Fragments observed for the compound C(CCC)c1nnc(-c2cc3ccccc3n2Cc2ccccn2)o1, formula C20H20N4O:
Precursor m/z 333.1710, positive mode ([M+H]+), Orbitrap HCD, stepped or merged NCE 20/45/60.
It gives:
m/z 65.0385 ... 6, 92.0495 ... 8 [C6H6N+], 93.0572 ... 19 [C6H7N+], 110.0600 ... 27 [C6H8NO+], 144.0443 ... 7, 158.0474 ... 15, 206.0840 ... 6 [C14H10N2+], 207.0917 ... 9 [C14H11N2+], 222.1027 ... 8 [C14H12N3+], 235.0868 ... 10 [C15H11N2O+], 250.0974 ... 8, 333.1707 ... 100 [C20H21N4O+]
